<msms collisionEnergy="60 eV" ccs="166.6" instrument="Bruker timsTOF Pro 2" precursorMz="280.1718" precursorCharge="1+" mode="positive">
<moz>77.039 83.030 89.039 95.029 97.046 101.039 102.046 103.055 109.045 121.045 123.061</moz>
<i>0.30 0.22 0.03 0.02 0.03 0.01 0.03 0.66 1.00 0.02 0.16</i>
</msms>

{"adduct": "[M+H]+", "formula": "C16H22FNO2", "fragments": "109.045 C7H6F+, 97.046 C6H6F+", "diagnostic_ions": "109.045 = fluorobenzyl", "name": "N-[1-(3-fluorophenyl)-2,2-dimethylpropyl]oxolane-3-carboxamide", "smiles": "CC(C)(C)C(NC(=O)C1CCOC1)c1cccc(F)c1"}
